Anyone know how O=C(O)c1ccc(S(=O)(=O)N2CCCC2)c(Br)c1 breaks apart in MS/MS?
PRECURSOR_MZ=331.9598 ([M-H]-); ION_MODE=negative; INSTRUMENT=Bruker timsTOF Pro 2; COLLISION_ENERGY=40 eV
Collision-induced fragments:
78.9188:1.00
154.9503:0.79
170.9452:0.08
218.9119:0.74
